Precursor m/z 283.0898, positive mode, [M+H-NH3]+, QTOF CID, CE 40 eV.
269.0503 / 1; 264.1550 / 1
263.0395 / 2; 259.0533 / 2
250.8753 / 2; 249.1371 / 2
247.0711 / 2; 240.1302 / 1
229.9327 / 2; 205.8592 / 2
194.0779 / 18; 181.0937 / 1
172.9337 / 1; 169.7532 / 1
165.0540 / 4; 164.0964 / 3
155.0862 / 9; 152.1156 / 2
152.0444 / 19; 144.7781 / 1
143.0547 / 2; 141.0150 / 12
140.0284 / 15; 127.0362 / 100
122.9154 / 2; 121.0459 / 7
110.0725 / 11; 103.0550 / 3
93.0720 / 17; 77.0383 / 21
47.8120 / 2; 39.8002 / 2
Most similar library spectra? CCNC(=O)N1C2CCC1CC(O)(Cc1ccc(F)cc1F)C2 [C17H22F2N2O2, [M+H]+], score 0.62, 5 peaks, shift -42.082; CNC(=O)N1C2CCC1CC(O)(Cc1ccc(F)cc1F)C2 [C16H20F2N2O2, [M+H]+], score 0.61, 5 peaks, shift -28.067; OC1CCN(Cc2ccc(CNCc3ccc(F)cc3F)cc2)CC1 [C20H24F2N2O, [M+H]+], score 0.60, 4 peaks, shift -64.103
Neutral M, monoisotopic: 299.1081
What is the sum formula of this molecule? C13H15F2N3O3
Precursor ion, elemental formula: C13H13F2N2O3+
Note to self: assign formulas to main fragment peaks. 152.0444 C9H6F2+; 127.0362 C7H5F2+; 77.0383 C6H5+
Peaks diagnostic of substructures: 77.0383 = phenyl
SMILES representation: NC(=O)NC(=O)CNC1CCOC1c1ccc(F)c(F)c1
